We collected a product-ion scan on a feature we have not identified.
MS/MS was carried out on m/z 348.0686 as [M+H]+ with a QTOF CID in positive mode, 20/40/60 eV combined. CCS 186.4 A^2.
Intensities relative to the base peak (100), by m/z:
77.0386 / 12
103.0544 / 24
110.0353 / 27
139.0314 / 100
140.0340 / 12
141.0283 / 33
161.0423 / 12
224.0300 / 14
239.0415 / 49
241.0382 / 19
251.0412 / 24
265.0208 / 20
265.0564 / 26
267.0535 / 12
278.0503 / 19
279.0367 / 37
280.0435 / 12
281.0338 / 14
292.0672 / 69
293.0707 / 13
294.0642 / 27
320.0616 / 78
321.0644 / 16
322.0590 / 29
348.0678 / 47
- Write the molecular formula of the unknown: C15H14ClN5OS
- Which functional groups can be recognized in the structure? amide; benzene ring; thiazole; aryl chloride
- Identify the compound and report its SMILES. Cc1cccc(Cc2cnc(NC(=O)c3n[nH]nc3C)s2)c1Cl
